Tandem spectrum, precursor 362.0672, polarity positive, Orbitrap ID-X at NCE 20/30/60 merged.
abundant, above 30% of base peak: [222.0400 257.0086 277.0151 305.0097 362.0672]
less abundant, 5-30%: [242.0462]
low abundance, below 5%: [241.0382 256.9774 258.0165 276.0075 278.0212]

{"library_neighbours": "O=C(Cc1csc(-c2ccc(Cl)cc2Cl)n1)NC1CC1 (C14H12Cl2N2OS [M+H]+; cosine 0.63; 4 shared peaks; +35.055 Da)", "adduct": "[M+H]+", "formula": "C15H12ClF4N3O", "rdbe": "9", "name": "2-chloro-N-cyclopropyl-4-fluoro-5-[1-methyl-4-(trifluoromethyl)-1H-imidazol-2-yl]benzamide", "smiles": "Cn1cc(C(F)(F)F)nc1-c1cc(C(=O)NC2CC2)c(Cl)cc1F"}
